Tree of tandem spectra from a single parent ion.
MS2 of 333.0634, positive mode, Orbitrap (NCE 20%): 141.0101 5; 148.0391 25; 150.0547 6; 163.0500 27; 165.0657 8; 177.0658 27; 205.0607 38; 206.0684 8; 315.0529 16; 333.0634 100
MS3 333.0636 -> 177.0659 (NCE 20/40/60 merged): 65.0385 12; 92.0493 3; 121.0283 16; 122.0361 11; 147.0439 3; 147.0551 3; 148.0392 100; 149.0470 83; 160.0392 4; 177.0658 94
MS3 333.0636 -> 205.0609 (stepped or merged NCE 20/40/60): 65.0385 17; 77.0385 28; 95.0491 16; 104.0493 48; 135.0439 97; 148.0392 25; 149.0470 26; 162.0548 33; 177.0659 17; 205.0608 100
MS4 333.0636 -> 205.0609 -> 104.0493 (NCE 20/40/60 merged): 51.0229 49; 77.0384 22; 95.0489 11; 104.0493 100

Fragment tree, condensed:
C16H14ClN2O4+ -(C7H5ClO2)-> C9H9N2O2+
C16H14ClN2O4+ -(C6H5ClO)-> C10H9N2O3+ -(C3H3NO3)-> C7H6N+
adduct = [M+H]+
formula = C16H13ClN2O4
smiles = c12cc(C=NNC(=O)COc3cccc(Cl)c3)ccc1OCO2
